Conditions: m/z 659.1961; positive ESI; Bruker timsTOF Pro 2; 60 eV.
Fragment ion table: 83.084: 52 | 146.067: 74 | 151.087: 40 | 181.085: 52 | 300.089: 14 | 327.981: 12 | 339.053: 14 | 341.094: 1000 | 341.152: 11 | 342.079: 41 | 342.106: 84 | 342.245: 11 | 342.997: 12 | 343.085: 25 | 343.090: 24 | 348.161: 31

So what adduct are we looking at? [2M+Na]+
Give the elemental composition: C16H18N2O3S
Compound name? 3,5-dihydroxy-N-methyl-N-[(4,5,6,7-tetrahydro-1,3-benzothiazol-2-yl)methyl]benzamide
Which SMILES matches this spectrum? CN(Cc1nc2c(s1)CCCC2)C(=O)c1cc(O)cc(O)c1
